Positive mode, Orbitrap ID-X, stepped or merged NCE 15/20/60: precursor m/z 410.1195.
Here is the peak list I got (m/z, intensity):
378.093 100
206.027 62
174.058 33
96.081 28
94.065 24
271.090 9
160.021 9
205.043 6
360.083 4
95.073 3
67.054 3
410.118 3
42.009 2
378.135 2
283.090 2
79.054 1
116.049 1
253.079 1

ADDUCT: [M+H]+
NEUTRAL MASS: 409.1130
FRAGMENTS: 378.093 C17H20N3O3S2+; 206.027 C10H8NO2S+; 174.058 C7H12NO2S+
FORMULA: C18H23N3O4S2
SMILES: COC1(CNC(=O)c2csc(-c3ccccc3)n2)CCN(S(C)(=O)=O)CC1
